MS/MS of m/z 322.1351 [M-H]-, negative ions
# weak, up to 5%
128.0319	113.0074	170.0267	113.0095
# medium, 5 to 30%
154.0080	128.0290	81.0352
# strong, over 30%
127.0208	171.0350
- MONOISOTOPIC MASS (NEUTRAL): 323.1416
- Molecular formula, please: C14H21N5O2S
- Which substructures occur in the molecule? amide, thioether
- What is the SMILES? C(N)(=O)Cn1c(C)nnc1SC(C)c1ncc(C(C)(C)C)o1
- Which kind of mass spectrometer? Bruker timsTOF Pro 2
- Collision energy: 40 eV
- CCS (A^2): 174.8
